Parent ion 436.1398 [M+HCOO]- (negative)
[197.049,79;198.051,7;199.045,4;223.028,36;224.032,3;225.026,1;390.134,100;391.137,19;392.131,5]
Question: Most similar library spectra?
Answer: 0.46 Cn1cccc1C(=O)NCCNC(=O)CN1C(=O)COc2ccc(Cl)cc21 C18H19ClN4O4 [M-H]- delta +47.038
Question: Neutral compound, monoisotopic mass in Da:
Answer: 391.1411
Question: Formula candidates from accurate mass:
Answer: C18H22ClN5O3 (+1.2 ppm), C17H26ClNO7 (+4.6 ppm), C11H27ClFN7OS2 (+6.4 ppm); 117 CHNOPSFCl formulas within 10 ppm
Question: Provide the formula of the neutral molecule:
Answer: C18H22ClN5O3
Question: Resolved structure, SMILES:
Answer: O=C(NCCNC(=O)c1ccc(Cl)cc1)Nc1cnn(CC2CCCO2)c1
Question: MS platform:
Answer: Bruker timsTOF Pro 2
Question: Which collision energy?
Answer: 20 eV
Question: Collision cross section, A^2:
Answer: 211.1
